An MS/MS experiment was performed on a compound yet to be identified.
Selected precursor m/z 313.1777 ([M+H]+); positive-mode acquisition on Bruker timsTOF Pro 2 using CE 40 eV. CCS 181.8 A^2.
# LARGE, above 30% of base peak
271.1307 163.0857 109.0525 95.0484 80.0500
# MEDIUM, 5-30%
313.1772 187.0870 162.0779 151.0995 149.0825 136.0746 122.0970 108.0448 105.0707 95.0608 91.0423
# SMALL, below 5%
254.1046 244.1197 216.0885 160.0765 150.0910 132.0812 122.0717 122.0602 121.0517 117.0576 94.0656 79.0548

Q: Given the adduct [M+H]+, what is the neutral mass? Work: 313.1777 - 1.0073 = 312.1704 Da.
At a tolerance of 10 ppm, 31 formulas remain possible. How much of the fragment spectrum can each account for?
C16H20N6O +1.8 ppm, 97%
C13H21FN6O2 -1.9 ppm, 83%
C13H24N6OS -9.0 ppm, 82%
C9H25N6O4P +9.4 ppm, 74%
Top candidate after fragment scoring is C16H20N6O at +1.8 ppm with RDBE 10.
Given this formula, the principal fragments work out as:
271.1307 C13H15N6O+, loss of propene (C3H6)
163.0857 C9H11N2O+, loss of C7H10N4
162.0779 C7H8N5+, loss of C9H13NO
136.0746 C8H10NO+, loss of C8H11N5
122.0970 C8H12N+, loss of C8H9N5O
108.0448 C6H6NO+, loss of C10H15N5
80.0500 C5H6N+, loss of C11H15N5O
Cleavage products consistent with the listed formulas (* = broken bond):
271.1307 *Oc1cc(CNc2c(C)c(C)nc3ncnn23)ccn1
163.0857 *NCc1ccnc(OCCC)c1
162.0779 *Nc1c(C)c(C)nc2ncnn12
136.0746 *c1ccnc(OCCC)c1
Result: 5,6-dimethyl-N-[(2-propoxypyridin-4-yl)methyl]-[1,2,4]triazolo[1,5-a]pyrimidin-7-amine | C16H20N6O | CCCOc1cc(CNc2c(C)c(C)nc3ncnn23)ccn1
